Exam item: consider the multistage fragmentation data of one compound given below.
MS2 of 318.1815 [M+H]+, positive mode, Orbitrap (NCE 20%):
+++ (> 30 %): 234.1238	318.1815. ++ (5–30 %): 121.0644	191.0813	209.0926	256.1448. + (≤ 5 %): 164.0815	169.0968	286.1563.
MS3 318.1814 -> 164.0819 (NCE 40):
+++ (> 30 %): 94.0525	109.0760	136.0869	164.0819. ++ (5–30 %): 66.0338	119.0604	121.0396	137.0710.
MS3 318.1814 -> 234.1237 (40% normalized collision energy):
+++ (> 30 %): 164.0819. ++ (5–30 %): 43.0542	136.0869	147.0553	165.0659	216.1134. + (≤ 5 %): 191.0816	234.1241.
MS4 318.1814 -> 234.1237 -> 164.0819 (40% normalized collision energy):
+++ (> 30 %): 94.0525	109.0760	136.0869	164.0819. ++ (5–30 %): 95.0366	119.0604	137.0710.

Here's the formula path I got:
C17H24N3O3+ -(C9H14O2)-> C8H10N3O+
C17H24N3O3+ -(C5H8O)-> C12H16N3O2+ -(C4H6O)-> C8H10N3O+
Q: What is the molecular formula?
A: C17H23N3O3
Q: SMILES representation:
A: CC(C)C(=O)Nc1cc(C(=O)N2CCOCC2C2CC2)ccn1
